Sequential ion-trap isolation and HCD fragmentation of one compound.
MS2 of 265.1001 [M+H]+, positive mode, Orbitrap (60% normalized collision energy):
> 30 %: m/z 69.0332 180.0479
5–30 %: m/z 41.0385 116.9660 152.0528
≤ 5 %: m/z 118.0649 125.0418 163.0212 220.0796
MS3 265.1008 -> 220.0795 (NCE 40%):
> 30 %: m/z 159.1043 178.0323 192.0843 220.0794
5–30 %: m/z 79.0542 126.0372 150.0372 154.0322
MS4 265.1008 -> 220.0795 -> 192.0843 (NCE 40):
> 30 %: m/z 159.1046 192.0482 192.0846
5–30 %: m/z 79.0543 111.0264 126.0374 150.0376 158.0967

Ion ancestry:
C13H17N2O2S+ -(CH3NO)-> C12H14NOS+ -(CO)-> C11H14NS+
FORMULA: C13H16N2O2S
CLASS: Organoheterocyclic compounds > Thiophenes > Thiophene carboxylic acids and derivatives
SMILES: NC(=O)c1c(NC(=O)C2CC2)sc2c1CCCC2
